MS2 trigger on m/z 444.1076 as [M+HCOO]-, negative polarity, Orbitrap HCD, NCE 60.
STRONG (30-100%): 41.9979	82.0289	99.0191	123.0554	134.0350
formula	C19H18ClN5O3
fragments	41.9979 CNO-
class	Organoheterocyclic compounds > Indoles and derivatives > Indoles
smiles	Cc1nn(CC(=O)NCCc2c[nH]c3ccc(Cl)cc23)c(=O)c2noc(C)c12
name	N-[2-(5-CHLORO-1H-INDOL-3-YL)ETHYL]-2-{3,4-DIMETHYL-7-OXO-6H,7H-[1,2]OXAZOLO[3,4-D]PYRIDAZIN-6-YL}ACETAMIDE
